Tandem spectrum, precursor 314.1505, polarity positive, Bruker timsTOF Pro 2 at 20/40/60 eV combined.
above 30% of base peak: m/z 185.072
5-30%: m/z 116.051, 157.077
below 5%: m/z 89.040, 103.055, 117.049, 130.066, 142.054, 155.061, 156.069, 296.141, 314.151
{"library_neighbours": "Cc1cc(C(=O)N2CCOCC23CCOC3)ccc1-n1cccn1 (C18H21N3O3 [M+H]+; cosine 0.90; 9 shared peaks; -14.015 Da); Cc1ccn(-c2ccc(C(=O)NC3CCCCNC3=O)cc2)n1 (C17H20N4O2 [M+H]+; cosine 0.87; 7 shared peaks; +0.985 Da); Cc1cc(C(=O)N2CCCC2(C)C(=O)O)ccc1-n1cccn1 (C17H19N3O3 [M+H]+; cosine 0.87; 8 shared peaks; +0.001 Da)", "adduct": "[M+H]+", "neutral_mass": "313.1426", "formula": "C17H19N3O3", "groups": "carboxylic acid, amide, benzene ring, pyrrolidine, pyrazole", "smiles": "Cc1ccn(-c2ccc(C(=O)N3CCCC3CC(=O)O)cc2)n1"}
